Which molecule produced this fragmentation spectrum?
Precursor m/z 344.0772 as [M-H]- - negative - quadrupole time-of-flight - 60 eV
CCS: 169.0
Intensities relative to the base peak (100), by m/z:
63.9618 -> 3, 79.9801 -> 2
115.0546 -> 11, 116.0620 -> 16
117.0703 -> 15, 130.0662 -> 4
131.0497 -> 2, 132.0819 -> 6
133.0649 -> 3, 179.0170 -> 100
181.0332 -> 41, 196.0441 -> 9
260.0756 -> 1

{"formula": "C15H17F2NO4S", "smiles": "O=S(=O)(c1ccc2c(c1)CCC2)N1CCC(F)(F)C(C(=O)O)C1", "name": "1-(2,3-dihydro-1H-indene-5-sulfonyl)-4,4-difluoropiperidine-3-carboxylic acid"}
